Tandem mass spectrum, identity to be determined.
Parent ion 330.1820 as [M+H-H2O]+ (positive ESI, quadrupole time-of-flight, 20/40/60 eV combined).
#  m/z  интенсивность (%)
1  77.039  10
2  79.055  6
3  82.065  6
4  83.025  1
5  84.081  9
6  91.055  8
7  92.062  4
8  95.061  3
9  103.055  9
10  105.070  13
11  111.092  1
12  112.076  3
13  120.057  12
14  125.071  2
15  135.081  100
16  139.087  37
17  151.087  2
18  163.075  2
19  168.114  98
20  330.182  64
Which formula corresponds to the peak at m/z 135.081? C9H11O+. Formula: C18H25N3O4. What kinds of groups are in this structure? amide; urea; benzene ring. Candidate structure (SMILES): CCOc1ccc(C2(CNC(=O)C3CNC(=O)N3)CCOCC2)cc1. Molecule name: N-{[4-(4-ethoxyphenyl)oxan-4-yl]methyl}-2-oxoimidazolidine-4-carboxamide.
